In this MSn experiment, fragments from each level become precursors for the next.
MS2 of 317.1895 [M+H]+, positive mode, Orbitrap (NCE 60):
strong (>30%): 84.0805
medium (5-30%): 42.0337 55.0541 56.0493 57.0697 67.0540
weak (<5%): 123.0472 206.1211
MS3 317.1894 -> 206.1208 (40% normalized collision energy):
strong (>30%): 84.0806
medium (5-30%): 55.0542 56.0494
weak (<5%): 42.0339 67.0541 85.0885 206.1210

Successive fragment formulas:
C15H29N2O3S+ -(C6H9NO)-> C9H20NO2S+
{"formula": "C15H28N2O3S", "smiles": "C1CC(S(=O)(=O)CC(C)C)CCN1C(=O)NC1CCCC1"}
